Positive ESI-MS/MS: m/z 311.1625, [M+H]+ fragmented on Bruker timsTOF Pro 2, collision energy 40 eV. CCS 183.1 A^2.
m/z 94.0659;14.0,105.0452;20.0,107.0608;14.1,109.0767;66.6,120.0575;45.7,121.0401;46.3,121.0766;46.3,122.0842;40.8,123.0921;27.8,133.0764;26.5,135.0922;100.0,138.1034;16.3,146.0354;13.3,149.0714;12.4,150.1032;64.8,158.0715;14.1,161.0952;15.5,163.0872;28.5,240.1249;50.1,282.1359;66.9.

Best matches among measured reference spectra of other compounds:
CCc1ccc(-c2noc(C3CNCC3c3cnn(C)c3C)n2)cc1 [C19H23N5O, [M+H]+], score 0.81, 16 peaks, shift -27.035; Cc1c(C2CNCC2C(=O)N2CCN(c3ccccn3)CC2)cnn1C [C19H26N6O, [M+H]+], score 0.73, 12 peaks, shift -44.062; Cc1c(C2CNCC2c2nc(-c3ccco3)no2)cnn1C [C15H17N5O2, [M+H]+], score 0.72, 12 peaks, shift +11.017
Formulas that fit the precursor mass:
C16H18N6O (+3.3 ppm), C12H26N2O5S (-3.3 ppm), C12H23FN2O6 (+3.9 ppm), C21H20F2 (+6.2 ppm), C11H18F4N6 (+7.5 ppm); 32 CHNOPSFCl formulas within 10 ppm
Molecular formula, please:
C16H18N6O
Structure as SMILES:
Cc1c(C2CNCC2c2nc(-c3ccncc3)no2)cnn1C
